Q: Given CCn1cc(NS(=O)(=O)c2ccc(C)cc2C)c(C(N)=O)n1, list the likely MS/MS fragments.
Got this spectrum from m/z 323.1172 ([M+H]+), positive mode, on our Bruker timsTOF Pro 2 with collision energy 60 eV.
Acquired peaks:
69.046 (114), 77.039 (412), 79.055 (315), 83.061 (104), 84.069 (123), 91.055 (303), 94.041 (999), 103.055 (313), 105.070 (713), 108.056 (99), 109.051 (67), 110.035 (167), 110.072 (602), 133.065 (201), 137.059 (379), 142.054 (59), 154.086 (53), 155.067 (53), 169.076 (54), 184.087 (90)
